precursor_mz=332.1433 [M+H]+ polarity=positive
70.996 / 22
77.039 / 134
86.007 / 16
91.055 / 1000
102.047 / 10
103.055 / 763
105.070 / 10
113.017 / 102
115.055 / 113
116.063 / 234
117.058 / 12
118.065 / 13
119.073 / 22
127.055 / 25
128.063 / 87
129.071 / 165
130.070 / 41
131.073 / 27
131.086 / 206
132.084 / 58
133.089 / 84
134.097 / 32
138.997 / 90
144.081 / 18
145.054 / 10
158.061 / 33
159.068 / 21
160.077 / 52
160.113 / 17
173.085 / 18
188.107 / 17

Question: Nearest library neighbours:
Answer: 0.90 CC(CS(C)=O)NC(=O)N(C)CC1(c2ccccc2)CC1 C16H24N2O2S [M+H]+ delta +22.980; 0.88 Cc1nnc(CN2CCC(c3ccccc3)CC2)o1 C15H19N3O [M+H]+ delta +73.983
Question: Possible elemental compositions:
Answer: C17H21N3O2S (+1.7 ppm), C12H19F2N7S (-9.2 ppm), C13H17N9S (+9.8 ppm); 53 CHNOPSFCl formulas within 10 ppm
Question: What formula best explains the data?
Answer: C17H21N3O2S
Question: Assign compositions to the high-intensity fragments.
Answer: 131.086 C10H11+, 129.071 C10H9+, 116.063 C9H8+, 115.055 C9H7+, 113.017 C4H5N2S+, 103.055 C8H7+, 91.055 C7H7+, 77.039 C6H5+
Question: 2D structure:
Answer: C(N(C)C(=O)Nc1nc(COC)cs1)C1(c2ccccc2)CC1
Question: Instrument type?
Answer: Bruker timsTOF Pro 2
Question: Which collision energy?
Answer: 60 eV
Question: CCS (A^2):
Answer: 173.8
